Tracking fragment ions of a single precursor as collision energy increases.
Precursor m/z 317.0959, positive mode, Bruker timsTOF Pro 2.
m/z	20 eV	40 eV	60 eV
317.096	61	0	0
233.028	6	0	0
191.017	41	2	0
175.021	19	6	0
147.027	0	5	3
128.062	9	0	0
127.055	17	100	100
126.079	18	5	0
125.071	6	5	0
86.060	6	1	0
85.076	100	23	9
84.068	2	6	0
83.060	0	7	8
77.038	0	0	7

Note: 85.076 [C4H9N2+] is the top peak at low CE, replaced by 127.055 [C10H7+] once the energy is high.
Question: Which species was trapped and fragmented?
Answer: [M+H]+
Question: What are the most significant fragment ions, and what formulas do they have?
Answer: 191.017 C10H7O2S+, 175.021 C10H7OS+, 127.055 C10H7+, 126.079 C6H10N2O+, 85.076 C4H9N2+
Question: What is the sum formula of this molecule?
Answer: C16H16N2O3S
Question: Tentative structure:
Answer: n1c(CCC)noc1CS(=O)(=O)c1ccc2ccccc2c1
